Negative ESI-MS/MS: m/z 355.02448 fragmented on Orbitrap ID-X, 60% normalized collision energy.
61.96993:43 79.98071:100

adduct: [M+Cl]-
candidate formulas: C9H13F4N2O4P (+0.5 ppm), C11H11F3N4O2S (-1.3 ppm), C14H13FN4S2 (-4.6 ppm); 43 CHNOPSFCl formulas within 5 ppm
formula: C11H11F3N4O2S
smiles: NS(=O)(=O)CCc1cn(-c2ccccc2C(F)(F)F)nn1
